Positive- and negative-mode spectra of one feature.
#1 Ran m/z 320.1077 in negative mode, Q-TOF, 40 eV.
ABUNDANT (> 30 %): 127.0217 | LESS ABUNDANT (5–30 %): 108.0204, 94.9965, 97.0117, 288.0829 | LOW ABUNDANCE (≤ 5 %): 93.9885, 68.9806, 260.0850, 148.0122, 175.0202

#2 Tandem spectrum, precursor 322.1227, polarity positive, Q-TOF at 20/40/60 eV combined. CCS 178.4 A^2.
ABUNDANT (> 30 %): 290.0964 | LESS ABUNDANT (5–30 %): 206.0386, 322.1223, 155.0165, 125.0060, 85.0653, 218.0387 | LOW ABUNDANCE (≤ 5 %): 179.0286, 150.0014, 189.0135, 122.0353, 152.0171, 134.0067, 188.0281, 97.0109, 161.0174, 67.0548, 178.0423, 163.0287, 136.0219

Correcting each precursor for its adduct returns 321.1150 from 320.1077 as [M-H]-; 321.1154 from 322.1227 as [M+H]+.
formula	C15H19N3O3S
fragments	from the [M+H]+ precursor, 290.0964 C14H16N3O2S+; 206.0386 C9H8N3OS+; 155.0165 C7H7O2S+; 125.0060 C6H5OS+; 85.0653 C5H9O+
name	3-(methoxymethyl)-N-{1-[(oxolan-2-yl)methyl]-1H-pyrazol-4-yl}thiophene-2-carboxamide
smiles	COCc1ccsc1C(=O)Nc1cnn(CC2CCCO2)c1
